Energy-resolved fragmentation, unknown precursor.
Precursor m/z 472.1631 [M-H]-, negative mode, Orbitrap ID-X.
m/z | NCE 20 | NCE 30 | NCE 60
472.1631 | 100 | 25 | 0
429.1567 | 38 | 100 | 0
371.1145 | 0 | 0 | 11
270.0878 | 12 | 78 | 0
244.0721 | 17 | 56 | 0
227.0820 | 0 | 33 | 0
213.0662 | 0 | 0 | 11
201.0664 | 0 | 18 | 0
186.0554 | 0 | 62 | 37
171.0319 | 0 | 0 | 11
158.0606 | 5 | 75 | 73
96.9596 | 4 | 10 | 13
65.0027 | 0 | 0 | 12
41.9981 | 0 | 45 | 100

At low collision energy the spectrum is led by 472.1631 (C25H22N5O5-); at high energy, 41.9981 (CNO-) takes over.
- Top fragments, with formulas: 429.1567 C24H21N4O4-; 270.0878 C14H12N3O3-; 244.0721 C12H10N3O3-; 227.0820 C13H11N2O2-; 213.0662 C12H9N2O2-; 201.0664 C11H9N2O2-; 186.0554 C11H8NO2-; 158.0606 C10H8NO-
- Assigned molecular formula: C25H23N5O5
- Please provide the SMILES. Cc1cc(-c2cc(C(=O)NCc3cccc(C4(C)NC(=O)NC4=O)c3)c3c(C)noc3n2)c(C)o1
